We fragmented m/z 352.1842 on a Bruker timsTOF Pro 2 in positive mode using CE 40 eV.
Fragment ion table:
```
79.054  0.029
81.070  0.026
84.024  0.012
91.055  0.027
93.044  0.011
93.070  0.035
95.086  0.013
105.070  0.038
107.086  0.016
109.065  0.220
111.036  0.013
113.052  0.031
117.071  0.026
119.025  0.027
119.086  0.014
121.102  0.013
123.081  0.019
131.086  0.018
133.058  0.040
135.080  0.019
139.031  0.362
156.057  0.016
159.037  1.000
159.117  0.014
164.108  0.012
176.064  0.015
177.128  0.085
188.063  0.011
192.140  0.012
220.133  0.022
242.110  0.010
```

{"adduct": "[M+H]+", "formula": "C18H23F2N3O2", "groups": "amide, furan, pyrazole", "smiles": "CCc1ccc(C2CCCCCN2C(=O)c2ccnn2CC(F)F)o1"}
